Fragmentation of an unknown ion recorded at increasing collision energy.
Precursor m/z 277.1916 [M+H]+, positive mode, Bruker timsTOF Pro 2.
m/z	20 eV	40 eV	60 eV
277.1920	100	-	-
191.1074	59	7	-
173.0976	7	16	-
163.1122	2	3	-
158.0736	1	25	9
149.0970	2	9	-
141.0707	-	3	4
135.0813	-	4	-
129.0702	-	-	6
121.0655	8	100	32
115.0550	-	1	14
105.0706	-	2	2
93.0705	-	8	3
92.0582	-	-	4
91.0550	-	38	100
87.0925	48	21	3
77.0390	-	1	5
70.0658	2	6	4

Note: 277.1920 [C16H25N2O2+] is the top peak at low CE, replaced by 91.0550 [C7H7+] once the energy is high.
{"formula": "C16H24N2O2", "name": "1-[(3R)-3-aminopyrrolidin-1-yl]-4-(2-methoxyphenyl)-3-methylbutan-1-one", "smiles": "COc1ccccc1CC(C)CC(=O)N1CCC(N)C1"}
